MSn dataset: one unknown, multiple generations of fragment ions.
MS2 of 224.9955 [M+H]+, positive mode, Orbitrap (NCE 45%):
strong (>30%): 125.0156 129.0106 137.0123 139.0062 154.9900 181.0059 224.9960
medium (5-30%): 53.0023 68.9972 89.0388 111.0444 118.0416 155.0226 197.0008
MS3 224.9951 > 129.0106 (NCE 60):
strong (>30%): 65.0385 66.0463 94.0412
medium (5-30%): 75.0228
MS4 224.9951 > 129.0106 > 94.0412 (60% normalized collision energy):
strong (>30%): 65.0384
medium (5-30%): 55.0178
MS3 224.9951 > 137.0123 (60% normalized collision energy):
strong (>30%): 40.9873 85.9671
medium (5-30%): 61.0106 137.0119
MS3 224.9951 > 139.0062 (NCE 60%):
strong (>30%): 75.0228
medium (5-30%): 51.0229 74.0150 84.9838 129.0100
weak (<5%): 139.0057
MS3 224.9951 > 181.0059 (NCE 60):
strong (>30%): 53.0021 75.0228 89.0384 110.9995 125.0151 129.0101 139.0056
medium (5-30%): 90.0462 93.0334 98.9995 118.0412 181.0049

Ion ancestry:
C10H6ClO4+ -(CO2)-> C9H6ClO2+
Q: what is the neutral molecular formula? C10H5ClO4. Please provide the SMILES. O=C(O)c1cc(=O)c2ccc(Cl)cc2o1.
